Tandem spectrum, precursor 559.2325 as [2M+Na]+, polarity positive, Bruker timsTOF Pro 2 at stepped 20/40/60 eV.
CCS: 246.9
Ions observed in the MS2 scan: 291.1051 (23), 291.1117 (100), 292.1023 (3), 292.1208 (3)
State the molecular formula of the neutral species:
C16H16N2O2
